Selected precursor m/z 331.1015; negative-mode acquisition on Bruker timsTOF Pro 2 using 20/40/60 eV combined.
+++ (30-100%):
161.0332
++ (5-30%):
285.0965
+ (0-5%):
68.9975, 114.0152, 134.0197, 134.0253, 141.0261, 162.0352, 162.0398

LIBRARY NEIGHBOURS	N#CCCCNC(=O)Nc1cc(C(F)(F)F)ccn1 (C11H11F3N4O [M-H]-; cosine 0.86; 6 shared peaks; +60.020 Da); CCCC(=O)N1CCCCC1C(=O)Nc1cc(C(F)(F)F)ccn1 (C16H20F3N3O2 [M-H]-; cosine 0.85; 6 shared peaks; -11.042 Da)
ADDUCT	[M+HCOO]-
NEUTRAL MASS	286.1041
CANDIDATE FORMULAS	C12H13F3N4O (-3.0 ppm), C9H22N2O4S2 (+4.2 ppm), C8H17F2N4O3P (+9.3 ppm), C11H23ClO4S (+9.6 ppm); 37 CHNOPSFCl formulas within 10 ppm
FORMULA	C12H13F3N4O
FRAGMENTS	285.0965 C12H12F3N4O-, 161.0332 C6H4F3N2-
RDBE	7
SMILES	O=C(NCC(C)(C)C#N)Nc1cc(C(F)(F)F)ccn1
